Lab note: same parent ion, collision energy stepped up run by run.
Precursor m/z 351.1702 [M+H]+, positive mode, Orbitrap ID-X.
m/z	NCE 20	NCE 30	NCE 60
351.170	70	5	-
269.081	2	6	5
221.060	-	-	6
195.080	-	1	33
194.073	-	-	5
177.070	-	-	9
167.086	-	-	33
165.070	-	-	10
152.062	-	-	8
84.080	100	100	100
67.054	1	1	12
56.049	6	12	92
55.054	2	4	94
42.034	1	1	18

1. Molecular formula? C21H22N2O3
2. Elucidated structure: COc1ccccc1-c1cccc2cc(C(=O)NC3CCNCC3)oc12
3. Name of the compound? 7-(2-methoxyphenyl)-N-(piperidin-4-yl)-1-benzofuran-2-carboxamide
